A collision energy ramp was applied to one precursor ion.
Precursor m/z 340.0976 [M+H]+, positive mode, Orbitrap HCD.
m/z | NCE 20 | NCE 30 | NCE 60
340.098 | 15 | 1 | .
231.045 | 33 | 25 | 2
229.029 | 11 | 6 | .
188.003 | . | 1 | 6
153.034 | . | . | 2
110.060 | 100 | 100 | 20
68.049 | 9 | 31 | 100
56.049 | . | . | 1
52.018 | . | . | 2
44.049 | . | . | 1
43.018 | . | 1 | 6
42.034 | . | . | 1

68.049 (C4H6N+) becomes the base peak at high energy, while 110.060 (C6H8NO+) holds that role at low energy.
FRAGMENTS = 231.045 C10H13Cl2N2+, 229.029 C10H11Cl2N2+, 110.060 C6H8NO+, 68.049 C4H6N+
FORMULA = C16H19Cl2N3O
NAME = 1-(2,3-dichlorophenyl)-4-[(3,5-dimethyl-1,2-oxazol-4-yl)methyl]piperazine
SMILES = Cc1noc(C)c1CN1CCN(c2cccc(Cl)c2Cl)CC1
